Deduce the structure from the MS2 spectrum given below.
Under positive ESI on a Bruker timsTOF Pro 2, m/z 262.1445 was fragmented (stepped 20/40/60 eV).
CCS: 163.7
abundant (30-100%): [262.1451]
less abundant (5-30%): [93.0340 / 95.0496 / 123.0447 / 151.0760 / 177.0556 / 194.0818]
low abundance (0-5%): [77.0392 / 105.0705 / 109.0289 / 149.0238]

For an [M+H]+ ion, the uncharged species has mass 262.1445 - 1.0073 = 261.1372 Da.
Against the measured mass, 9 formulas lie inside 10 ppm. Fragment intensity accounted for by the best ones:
C15H19NO3 +2.8 ppm, 100%
C9H20N5O2P +6.7 ppm, 59%
C8H16FN7O2 +8.7 ppm, 59%
Fragment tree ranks C15H19NO3 first (+2.8 ppm, RDBE 7).
Proposed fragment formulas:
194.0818 C10H12NO3+, loss of C5H8
177.0556 C10H9O3+, loss of C5H11N
151.0760 C9H11O2+, loss of C6H9NO
123.0447 C7H7O2+, loss of C8H13NO
109.0289 C6H5O2+, loss of C9H15NO
95.0496 C6H7O+, loss of C9H13NO2
93.0340 C6H5O+, loss of C9H15NO2
Substructures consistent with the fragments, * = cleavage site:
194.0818 *NC(=O)c1ccc2c(c1)OCCCO2
177.0556 *C(=O)c1ccc2c(c1)OCCCO2
151.0760 *c1ccc2c(c1)OCCCO2
Which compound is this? N-cyclopentyl-3,4-dihydro-2H-1,5-benzodioxepine-7-carboxamide, C15H19NO3, SMILES O=C(NC1CCCC1)c1ccc2c(c1)OCCCO2.
